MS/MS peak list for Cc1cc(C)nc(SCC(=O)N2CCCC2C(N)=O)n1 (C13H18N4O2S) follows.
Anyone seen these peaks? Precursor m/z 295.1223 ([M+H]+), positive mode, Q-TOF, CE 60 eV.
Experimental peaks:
77.040 [2] | 78.035 [5] | 80.051 [7] | 82.996 [4] | 92.050 [8] | 94.066 [100] | 107.061 [11] | 110.007 [7] | 112.023 [3] | 119.061 [11] | 124.022 [3] | 136.022 [9] | 153.049 [62]
